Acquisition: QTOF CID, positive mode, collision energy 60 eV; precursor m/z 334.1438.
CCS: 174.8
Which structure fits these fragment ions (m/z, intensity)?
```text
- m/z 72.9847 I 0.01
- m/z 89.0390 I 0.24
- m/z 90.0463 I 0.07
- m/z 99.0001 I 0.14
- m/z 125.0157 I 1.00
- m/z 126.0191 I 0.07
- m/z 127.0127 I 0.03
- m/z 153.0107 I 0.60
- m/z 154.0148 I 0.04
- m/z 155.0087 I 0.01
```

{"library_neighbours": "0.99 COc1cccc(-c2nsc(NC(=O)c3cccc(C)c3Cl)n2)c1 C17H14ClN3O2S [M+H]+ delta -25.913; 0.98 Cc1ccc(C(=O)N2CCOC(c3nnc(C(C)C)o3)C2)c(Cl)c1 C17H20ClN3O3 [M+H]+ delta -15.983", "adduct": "[M+H]+", "neutral_mass": "333.1356", "formula": "C16H20ClN5O", "precursor_ion": "C16H21ClN5O+", "diagnostic_ions": "125.0157 = chlorobenzyl", "smiles": "Cc1ccc(C(=O)N2CCC(c3nc(=N)n(C)[nH]3)CC2)c(Cl)c1"}
